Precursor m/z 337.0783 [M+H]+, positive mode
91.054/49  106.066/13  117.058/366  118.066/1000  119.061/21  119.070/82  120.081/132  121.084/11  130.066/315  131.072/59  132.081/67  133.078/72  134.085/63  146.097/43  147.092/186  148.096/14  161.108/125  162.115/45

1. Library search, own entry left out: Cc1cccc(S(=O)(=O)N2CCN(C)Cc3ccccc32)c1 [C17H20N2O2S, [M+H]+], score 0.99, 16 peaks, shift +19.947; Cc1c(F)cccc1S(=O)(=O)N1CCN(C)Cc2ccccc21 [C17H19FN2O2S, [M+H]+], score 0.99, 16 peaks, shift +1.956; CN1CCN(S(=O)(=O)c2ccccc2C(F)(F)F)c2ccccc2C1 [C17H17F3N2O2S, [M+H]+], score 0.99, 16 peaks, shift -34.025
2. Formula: C16H17ClN2O2S
3. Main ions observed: 161.108 C10H13N2+; 147.092 C9H11N2+; 132.081 C9H10N+; 130.066 C9H8N+; 120.081 C8H10N+; 118.066 C8H8N+; 117.058 C8H7N+; 91.054 C7H7+
4. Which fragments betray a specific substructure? 91.054 = benzyl/tropylium
5. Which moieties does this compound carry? tertiary amine; aniline nitrogen; sulfonamide; benzene ring; aryl chloride
6. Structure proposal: CN1CCN(S(=O)(=O)c2cccc(Cl)c2)c2ccccc2C1
7. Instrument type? Bruker timsTOF Pro 2
8. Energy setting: 40 eV
9. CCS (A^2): 171.0
